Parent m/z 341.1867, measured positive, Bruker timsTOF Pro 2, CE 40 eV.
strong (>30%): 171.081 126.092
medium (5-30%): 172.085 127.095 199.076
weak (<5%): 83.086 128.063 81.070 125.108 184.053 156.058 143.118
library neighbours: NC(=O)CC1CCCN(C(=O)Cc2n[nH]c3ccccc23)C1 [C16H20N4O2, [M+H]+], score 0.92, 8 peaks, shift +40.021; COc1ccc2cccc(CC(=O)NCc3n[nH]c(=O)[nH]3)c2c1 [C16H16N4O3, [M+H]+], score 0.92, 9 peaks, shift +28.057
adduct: [M+H]+
formula: C20H24N2O3
fragments: 199.076 C13H11O2+, 171.081 C12H11O+, 126.092 C7H12NO+
smiles: c1ccc(CC(=O)NC2CCCC(C(N)=O)C2)c2cc(OC)ccc12
